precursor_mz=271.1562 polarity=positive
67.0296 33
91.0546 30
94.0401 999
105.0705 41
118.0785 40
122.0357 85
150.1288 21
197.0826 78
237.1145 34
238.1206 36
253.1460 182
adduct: [M+H]+
formula: C15H18N4O
precursor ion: C15H19N4O+
fragments: 253.1460 C15H17N4+; 122.0357 C5H4N3O+; 94.0401 C4H4N3+
neutral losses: H2O (water) to 253.1460
rdbe: 9
smiles: CC(C)(C)c1ccc(NC(=O)c2nccnc2N)cc1
instrument: Bruker timsTOF Pro 2
collision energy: 40 eV
ccs: 177.8
